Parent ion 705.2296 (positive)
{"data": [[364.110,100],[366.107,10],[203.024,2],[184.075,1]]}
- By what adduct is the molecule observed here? [2M+Na]+
- Neutral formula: C18H19N3O2S
- Resolved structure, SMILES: CN(Cc1cc2ccccc2o1)C(=O)NC(c1nccs1)C1CC1
- Instrument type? Bruker timsTOF Pro 2
- Collision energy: 40 eV
- CCS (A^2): 252.3
